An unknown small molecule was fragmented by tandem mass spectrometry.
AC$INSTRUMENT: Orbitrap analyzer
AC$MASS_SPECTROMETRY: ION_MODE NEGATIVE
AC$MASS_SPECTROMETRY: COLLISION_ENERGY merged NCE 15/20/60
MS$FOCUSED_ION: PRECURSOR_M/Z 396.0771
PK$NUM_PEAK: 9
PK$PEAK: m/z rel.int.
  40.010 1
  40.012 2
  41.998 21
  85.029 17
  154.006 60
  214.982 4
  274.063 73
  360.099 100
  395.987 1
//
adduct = [M+Cl]-
neutral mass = 361.1081
precursor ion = C19H20Cl2NO4-
fragments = 360.099 C19H19ClNO4-; 274.063 C15H13ClNO2-; 154.006 C7H5ClNO-; 85.029 C4H5O2-; 41.998 CNO-
neutral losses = ClH (hydrogen chloride) to 360.099
diagnostic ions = 41.998 = cyanate
formula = C19H20ClNO4
rdbe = 10
class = Phenoxyacetic acid derivatives
groups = carboxylic acid, amide, benzene ring, aryl chloride
smiles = CC(C)(Oc1ccc(CCNC(=O)c2ccc(Cl)cc2)cc1)C(=O)O
name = bezafibrate
